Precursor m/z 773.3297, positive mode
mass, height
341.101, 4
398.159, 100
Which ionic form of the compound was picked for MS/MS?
[2M+Na]+
Formula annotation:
C21H21N5O2
Annotated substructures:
amide; urea; benzene ring; pyrazole
Structure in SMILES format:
O=C(Nc1ccc(C(=O)Nc2ccn(Cc3ccccc3)n2)cc1)NC1CC1
MS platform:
Bruker timsTOF Pro 2
Collision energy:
40 eV
Collision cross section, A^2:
278.2
